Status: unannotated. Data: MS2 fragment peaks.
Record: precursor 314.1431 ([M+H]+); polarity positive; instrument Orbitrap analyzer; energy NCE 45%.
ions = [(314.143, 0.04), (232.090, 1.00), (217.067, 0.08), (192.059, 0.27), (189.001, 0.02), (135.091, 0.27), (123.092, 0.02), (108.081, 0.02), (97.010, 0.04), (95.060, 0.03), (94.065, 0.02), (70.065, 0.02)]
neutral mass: 313.1361
fragments: 232.090 C12H14N3S+, 217.067 C11H11N3S+, 192.059 C9H10N3S+, 135.091 C8H11N2+, 95.060 C5H7N2+
formula: C16H19N5S
smiles: CCc1cc2c(N3CC(Cn4cc(C)cn4)C3)ncnc2s1
